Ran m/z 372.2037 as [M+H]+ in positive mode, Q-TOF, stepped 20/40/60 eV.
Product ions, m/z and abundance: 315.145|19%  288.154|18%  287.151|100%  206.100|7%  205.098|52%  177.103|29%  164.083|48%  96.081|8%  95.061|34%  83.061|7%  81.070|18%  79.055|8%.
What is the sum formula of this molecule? C19H25N5O3
Tentative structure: C=CCNC(=O)C1(NC(=O)c2cc(Cn3cc(C)cn3)on2)CCCCC1
